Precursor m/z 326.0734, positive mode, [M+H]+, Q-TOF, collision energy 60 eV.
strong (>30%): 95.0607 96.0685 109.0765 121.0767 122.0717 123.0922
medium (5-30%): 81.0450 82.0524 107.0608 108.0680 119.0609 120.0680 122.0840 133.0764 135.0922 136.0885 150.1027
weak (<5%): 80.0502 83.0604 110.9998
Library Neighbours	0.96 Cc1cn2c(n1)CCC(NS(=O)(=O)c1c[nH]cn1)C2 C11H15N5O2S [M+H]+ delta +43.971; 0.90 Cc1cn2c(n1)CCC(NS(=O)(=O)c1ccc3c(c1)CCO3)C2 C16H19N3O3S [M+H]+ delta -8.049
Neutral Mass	325.0652
Candidate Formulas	C14H16ClN3O2S (+2.9 ppm), C11H15Cl2F2N5 (-3.5 ppm), C10H14F3N5S2 (+5.7 ppm); 82 CHNOPSFCl formulas within 10 ppm
Formula	C14H16ClN3O2S
Precursor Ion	C14H17ClN3O2S+
Groups	sulfonamide, benzene ring, imidazole, aryl chloride
Smiles	Cc1cn2c(n1)CCC(NS(=O)(=O)c1ccccc1Cl)C2
Name	2-chloro-N-{2-methyl-5H,6H,7H,8H-imidazo[1,2-a]pyridin-6-yl}benzene-1-sulfonamide
